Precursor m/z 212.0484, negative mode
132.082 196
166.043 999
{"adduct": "[M-H]-", "candidate_formulas": "C10H12ClNO2 (+0.1 ppm), C9H12NO3P (+0.9 ppm), C8H8FN3O3 (+3.3 ppm), C6H10F3N3S (+4.3 ppm), C6H13FNO4P (-4.4 ppm); 7 CHNOPSFCl formulas within 5 ppm", "formula": "C10H12ClNO2", "neutral_losses": "CH2O2 (formic acid (or H2O + CO)) to 166.043", "smiles": "CCC(N)(C(=O)O)c1cccc(Cl)c1", "instrument": "Orbitrap ID-X", "collision_energy": "NCE 15%"}
